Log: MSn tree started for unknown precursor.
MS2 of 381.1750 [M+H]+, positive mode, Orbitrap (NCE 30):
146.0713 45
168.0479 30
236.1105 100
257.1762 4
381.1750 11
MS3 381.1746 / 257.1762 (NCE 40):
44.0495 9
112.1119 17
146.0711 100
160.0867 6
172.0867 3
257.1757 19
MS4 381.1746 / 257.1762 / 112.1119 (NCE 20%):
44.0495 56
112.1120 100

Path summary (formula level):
C21H25N4OS+, minus C6H4OS gives C15H21N4+, minus C8H7N3 gives C7H14N+
1. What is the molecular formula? C21H24N4OS
2. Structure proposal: O=C(Cc1cccs1)N(CCn1ccc(-c2ccncc2)n1)C1CCCC1
